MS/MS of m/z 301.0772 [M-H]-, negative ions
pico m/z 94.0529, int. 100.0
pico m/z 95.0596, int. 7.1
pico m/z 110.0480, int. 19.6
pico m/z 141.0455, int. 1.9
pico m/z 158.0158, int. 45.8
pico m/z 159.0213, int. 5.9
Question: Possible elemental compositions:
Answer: C10H17ClF2N2O4 (0.0 ppm), C14H14N4O2S (+2.4 ppm), C10H20ClFN2O3S (-7.4 ppm); 53 CHNOPSFCl formulas within 10 ppm
Question: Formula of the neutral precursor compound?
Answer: C14H14N4O2S
Question: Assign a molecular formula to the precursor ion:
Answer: C14H13N4O2S-
Question: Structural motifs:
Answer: aniline nitrogen, nitrile, sulfonamide, benzene ring, pyrazole
Question: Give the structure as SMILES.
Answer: Cc1n[nH]c(C)c1S(=O)(=O)N1CCc2ccc(C#N)cc21
Question: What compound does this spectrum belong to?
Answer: 1-[(3,5-dimethyl-1H-pyrazol-4-yl)sulfonyl]-2,3-dihydro-1H-indole-6-carbonitrile
Question: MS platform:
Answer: Bruker timsTOF Pro 2
Question: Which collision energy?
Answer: 40 eV
Question: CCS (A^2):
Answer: 164.5
